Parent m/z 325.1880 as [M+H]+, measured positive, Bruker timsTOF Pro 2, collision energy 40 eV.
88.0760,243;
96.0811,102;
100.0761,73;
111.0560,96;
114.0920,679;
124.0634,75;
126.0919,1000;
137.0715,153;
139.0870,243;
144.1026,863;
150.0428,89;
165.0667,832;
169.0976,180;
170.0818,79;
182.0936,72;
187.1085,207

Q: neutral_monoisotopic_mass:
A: 324.1798
Q: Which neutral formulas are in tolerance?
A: C15H24N4O4 (+3.0 ppm), C13H29FN4S2 (-3.2 ppm), C16H25FN4S (+7.2 ppm), C10H22F2N8O2 (-8.2 ppm); 26 CHNOPSFCl formulas within 10 ppm
Q: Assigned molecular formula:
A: C15H24N4O4
Q: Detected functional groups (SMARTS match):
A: alcohol, methoxy, secondary amine, urea, pyridine, morpholine
Q: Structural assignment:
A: COc1ccc(NC(=O)NCC2(CO)COCC(C)N2)c(C)n1
